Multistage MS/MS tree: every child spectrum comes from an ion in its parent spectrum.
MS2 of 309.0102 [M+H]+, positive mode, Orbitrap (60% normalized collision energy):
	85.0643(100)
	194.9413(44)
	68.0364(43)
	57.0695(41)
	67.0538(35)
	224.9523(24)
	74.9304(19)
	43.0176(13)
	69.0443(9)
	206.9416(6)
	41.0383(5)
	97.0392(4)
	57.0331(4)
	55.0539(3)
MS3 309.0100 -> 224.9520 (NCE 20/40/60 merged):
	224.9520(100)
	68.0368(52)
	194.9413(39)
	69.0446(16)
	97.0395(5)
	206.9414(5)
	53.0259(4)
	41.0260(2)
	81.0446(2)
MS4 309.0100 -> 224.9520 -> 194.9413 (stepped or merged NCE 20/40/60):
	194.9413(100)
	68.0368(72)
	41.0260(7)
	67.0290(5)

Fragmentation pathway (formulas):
C9H14IN2O2+ -(C5H8O)-> C4H6IN2O+ -(CH2O)-> C3H4IN2+
{"formula": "C9H13IN2O2", "smiles": "OCc1cn(C2CCCCO2)nc1I"}
